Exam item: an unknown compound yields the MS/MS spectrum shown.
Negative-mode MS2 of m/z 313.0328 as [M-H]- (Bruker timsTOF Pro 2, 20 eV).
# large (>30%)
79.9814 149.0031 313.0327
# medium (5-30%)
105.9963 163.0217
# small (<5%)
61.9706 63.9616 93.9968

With [M-H]- as the ion type, we get M = 313.0328 + 1.0073 = 314.0401.
We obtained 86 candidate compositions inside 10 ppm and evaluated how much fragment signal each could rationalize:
C11H12FN4O2PS -0.6 ppm, 100%
C10H8F2N6O2S +1.0 ppm, 100%
C12H14N2O4S2 +1.8 ppm, 100%
C7H9F3N6O3S -2.6 ppm, 100%
C8H13F2N4O3PS -4.2 ppm, 100%
Coverage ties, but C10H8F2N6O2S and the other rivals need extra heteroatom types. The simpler C12H14N2O4S2 is right (+1.8 ppm; RDBE 7).
Going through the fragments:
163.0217 C9H7OS-, loss of C3H6N2O3S
149.0031 C3H5N2O3S-, loss of C9H8OS
105.9963 C2H4NO2S-, loss of C10H9NO2S
93.9968 CH4NO2S-, loss of C11H9NO2S
79.9814 H2NO2S-, loss of C12H11NO2S
Observed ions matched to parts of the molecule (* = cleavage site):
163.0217 *c1ccc(-c2ccc(C)o2)s1
149.0031 *C(=O)NCCS(N)(=O)=O
105.9963 *CCS(N)(=O)=O
93.9968 *CS(N)(=O)=O
Final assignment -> 5-(5-methylfuran-2-yl)-N-(2-sulfamoylethyl)thiophene-2-carboxamide, C12H14N2O4S2, Cc1ccc(-c2ccc(C(=O)NCCS(N)(=O)=O)s2)o1
